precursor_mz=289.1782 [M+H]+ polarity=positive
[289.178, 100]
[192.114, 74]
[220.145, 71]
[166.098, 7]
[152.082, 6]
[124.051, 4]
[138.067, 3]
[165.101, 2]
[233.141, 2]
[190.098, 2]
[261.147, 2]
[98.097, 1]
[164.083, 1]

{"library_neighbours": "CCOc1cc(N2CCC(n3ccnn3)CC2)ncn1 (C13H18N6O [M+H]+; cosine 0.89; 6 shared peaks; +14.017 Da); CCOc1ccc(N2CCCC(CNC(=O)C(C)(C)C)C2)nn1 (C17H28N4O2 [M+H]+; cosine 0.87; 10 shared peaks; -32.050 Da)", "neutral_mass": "288.1699", "candidate_formulas": "C11H21FN6O2 (-0.3 ppm), C13H25ClN4O (-2.7 ppm), C16H23F3O (+2.9 ppm), C14H20N6O (+3.7 ppm), C14H28N2S2 (+5.3 ppm); 15 CHNOPSFCl formulas within 10 ppm", "formula": "C14H20N6O", "smiles": "CCOc1cc(N2CCC(Cn3ccnn3)CC2)ncn1", "name": "4-ethoxy-6-{4-[(1H-1,2,3-triazol-1-yl)methyl]piperidin-1-yl}pyrimidine", "instrument": "Bruker timsTOF Pro 2", "collision_energy": "20 eV", "ccs": "165.4"}
